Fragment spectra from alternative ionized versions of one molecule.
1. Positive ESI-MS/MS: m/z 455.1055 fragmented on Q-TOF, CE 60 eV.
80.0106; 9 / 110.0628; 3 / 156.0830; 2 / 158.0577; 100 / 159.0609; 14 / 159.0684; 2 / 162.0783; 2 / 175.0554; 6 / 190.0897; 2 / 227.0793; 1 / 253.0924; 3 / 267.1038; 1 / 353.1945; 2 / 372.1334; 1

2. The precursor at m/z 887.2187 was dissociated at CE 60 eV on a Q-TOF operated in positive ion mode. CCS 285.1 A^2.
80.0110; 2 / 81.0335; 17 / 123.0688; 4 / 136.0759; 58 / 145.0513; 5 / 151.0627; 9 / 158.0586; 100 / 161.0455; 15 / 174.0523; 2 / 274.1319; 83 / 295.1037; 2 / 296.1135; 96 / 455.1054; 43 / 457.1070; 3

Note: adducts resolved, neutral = 432.1163 from 455.1055 as [M+Na]+; 432.1147 from 887.2187 as [2M+Na]+.
formula	C21H21FN2O5S
fragments	from the [2M+Na]+ precursor, 136.0759 C8H10NO+; 81.0335 C5H5O+
smiles	COc1ccccc1N(CC(=O)N(C)Cc1ccco1)S(=O)(=O)c1ccc(F)cc1
